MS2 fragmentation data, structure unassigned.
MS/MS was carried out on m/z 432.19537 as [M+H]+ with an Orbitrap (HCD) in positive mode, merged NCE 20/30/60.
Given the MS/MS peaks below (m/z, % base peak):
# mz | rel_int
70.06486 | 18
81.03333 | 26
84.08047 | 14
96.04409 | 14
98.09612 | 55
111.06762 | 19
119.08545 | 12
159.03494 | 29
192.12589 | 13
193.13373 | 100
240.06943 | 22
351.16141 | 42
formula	C22H29N3O4S
smiles	O=C(C[S+]([O-])Cc1ccco1)NCC=CCOc1cc(CN2CCCCC2)ccn1
name	lafutidine
